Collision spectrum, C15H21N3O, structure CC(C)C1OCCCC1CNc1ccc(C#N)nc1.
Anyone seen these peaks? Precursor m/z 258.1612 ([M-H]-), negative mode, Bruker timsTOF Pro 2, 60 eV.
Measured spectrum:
{"ms2": [[88.0073, 2], [91.0302, 25], [103.0304, 12], [118.0402, 100]]}
Ion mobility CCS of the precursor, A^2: 168.9
